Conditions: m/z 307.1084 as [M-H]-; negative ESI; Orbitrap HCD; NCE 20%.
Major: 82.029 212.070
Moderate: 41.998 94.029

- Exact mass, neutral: 308.1161
- Candidate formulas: C16H18F2N2S (-0.6 ppm), C18H16N2O3 (-1.3 ppm), C9H18FN6O3P (-1.7 ppm), C13H16F4N2O2 (+2.9 ppm), C11H22ClN4O2P (-3.9 ppm); 22 CHNOPSFCl formulas within 5 ppm
- Predicted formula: C18H16N2O3
- Product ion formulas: 41.998 CNO-
- Informative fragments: 41.998 = cyanate
- Which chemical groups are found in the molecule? amide, benzene ring
- SMILES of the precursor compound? Cc1oncc1CNC(=O)c1ccc(Oc2ccccc2)cc1
